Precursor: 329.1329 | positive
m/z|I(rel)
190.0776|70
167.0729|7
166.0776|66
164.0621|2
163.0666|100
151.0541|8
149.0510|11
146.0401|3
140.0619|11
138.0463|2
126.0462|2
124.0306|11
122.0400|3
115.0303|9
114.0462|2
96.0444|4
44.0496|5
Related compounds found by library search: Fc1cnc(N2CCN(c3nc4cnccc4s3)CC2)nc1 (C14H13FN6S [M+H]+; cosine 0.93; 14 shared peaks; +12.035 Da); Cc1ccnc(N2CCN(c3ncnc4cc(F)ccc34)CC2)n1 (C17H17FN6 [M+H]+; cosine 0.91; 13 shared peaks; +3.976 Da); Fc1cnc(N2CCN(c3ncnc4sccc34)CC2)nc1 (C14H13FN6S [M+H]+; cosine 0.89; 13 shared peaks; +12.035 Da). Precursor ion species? [M+H]+. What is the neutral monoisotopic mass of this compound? 328.1248. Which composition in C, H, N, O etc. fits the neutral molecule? C16H14F2N6. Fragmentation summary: 190.0776 C10H9FN3+; 166.0776 C8H9FN3+; 140.0619 C6H7FN3+. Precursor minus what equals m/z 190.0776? C6H6FN3. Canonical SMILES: Fc1cnc(N2CCN(c3ncnc4ccc(F)cc34)CC2)nc1. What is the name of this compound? 6-fluoro-4-[4-(5-fluoropyrimidin-2-yl)piperazin-1-yl]quinazoline. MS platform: Orbitrap ID-X. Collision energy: NCE 60.
